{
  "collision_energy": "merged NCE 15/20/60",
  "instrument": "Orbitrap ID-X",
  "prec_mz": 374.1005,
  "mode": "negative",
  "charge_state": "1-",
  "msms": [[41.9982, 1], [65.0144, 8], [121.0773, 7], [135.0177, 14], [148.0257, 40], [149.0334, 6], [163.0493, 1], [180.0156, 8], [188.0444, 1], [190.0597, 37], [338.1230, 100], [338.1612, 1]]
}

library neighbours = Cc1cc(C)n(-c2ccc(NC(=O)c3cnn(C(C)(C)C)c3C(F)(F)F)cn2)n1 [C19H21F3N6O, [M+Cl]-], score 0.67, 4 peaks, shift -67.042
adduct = [M+Cl]-
candidate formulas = C15H16F3N5O (+1.2 ppm), C14H23F2NO4S (-1.4 ppm), C14H21ClF3N3O (-4.2 ppm); 23 CHNOPSFCl formulas within 5 ppm
formula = C15H16F3N5O
smiles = c1(C(F)(F)F)cc2n(n1)CCN(C(=O)Nc1cc(C)nc(C)c1)C2
